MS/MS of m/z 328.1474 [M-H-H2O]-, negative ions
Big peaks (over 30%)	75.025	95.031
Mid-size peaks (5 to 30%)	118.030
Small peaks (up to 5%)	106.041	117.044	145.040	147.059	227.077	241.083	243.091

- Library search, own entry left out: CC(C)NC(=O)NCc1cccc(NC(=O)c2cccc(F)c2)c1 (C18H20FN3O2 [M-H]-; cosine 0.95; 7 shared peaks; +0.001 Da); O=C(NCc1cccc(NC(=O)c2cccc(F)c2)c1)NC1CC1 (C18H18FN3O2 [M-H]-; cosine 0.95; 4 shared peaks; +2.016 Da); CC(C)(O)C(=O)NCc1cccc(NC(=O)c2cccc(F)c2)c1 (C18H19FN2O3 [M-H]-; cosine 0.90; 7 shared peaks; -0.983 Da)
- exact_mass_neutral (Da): 347.1645
- Anyone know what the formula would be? C18H22FN3O3
- Formula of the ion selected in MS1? C18H19FN3O2-
- Fragment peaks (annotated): 95.031 C6H4F-, 75.025 C6H3-
- Present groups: amide; tertiary amine; benzene ring; furan; aryl fluoride
- Deduced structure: Cc1ccc(CN(C)C(=O)CN(C)C(C(N)=O)c2cccc(F)c2)o1
- Instrument: Bruker timsTOF Pro 2
- CE: 60 eV
- Collision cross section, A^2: 180.8
